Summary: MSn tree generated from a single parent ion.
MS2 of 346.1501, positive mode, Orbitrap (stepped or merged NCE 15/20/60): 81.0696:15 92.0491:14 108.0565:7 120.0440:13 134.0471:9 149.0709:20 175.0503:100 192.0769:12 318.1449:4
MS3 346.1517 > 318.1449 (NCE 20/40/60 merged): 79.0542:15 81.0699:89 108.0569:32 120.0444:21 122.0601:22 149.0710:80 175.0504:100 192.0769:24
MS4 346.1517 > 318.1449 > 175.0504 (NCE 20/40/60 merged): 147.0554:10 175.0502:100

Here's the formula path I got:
C16H20N5O4+ -(N2)-> C16H20N3O4+
So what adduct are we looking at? [M+H]+. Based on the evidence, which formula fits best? C16H19N5O4. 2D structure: COc1ccc(C(=O)NC2CCC(C(=O)O)CC2)cc1-n1cnnn1.
